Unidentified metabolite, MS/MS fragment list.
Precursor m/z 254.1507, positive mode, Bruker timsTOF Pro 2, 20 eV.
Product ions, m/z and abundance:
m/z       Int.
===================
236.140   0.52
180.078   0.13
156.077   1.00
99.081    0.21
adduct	[M+H]+
formula	C12H19N3O3
smiles	Cn1cc(NC(=O)CC(C)(C)C)c(=O)n(C)c1=O
